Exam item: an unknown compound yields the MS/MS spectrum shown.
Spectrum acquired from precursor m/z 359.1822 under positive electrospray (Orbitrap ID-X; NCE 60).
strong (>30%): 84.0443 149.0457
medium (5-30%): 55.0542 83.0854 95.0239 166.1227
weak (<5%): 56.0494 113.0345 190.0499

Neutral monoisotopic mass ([M+H]+): 359.1822 - 1.0073 = 358.1749 Da
Even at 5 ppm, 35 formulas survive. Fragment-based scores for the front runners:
C17H30N2O2S2 +0.1 ppm, 98%
C17H22N6O3 -1.2 ppm, 100%
C12H23ClN10O +1.2 ppm, 99%
Top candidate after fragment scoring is C17H22N6O3 at -1.2 ppm with RDBE 10.
Annotated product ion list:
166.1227 C10H16NO+, loss of C7H7N5O2
149.0457 C6H5N4O+, loss of C11H18N2O2
84.0443 C4H6NO+, loss of C13H17N5O2
83.0854 C6H11+, loss of C11H12N6O3
55.0542 C4H7+, loss of C13H16N6O3
Final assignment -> N-(1-cyclohexyl-5-oxopyrrolidin-3-yl)-2-{4-oxo-4H,5H-pyrazolo[1,5-d][1,2,4]triazin-5-yl}acetamide, C17H22N6O3, C1(NC(=O)Cn2ncn3nccc3c2=O)CC(=O)N(C2CCCCC2)C1
